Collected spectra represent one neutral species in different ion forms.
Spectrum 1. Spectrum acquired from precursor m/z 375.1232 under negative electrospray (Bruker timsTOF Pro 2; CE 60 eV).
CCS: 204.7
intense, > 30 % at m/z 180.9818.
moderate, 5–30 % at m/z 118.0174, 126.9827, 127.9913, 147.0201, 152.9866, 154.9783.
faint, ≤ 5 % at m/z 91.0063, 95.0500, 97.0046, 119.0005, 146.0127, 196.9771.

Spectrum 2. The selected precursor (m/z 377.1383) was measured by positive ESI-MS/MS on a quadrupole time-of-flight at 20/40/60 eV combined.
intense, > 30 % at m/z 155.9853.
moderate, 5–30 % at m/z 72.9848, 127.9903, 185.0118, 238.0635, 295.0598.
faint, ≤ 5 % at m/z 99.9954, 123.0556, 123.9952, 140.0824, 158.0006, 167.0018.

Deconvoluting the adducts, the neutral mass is 376.1305 from 375.1232 as [M-H]-; 376.1310 from 377.1383 as [M+H]+.
Question: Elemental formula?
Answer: C18H21ClN4O3
Question: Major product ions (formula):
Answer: from the [M-H]- precursor, 180.9818 C7H2ClN2O2-; 152.9866 C6H2ClN2O-; 147.0201 C7H3N2O2-; 127.9913 C5H3ClNO-
Question: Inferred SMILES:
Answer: O=C(NCc1nc(C2CC2)no1)c1cnc(OC2CCCCC2)c(Cl)c1
